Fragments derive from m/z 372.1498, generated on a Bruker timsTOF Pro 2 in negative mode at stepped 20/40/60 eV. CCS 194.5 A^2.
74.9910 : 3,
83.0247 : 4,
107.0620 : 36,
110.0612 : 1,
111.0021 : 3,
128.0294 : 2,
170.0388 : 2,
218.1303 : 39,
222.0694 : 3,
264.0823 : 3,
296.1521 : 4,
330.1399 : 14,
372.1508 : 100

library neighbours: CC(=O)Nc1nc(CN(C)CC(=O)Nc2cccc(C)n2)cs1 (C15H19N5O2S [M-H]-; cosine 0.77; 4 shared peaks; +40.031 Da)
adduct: [M-H]-
formula: C18H23N5O2S
precursor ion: C18H22N5O2S-
fragments: 330.1399 C16H20N5OS-; 264.0823 C12H14N3O2S-; 218.1303 C12H16N3O-; 111.0021 C4H3N2S-; 107.0620 C6H7N2-
rdbe: 10
smiles: CC(=O)Nc1nc(CN2CCCC(C(=O)Nc3cccc(C)n3)C2)cs1
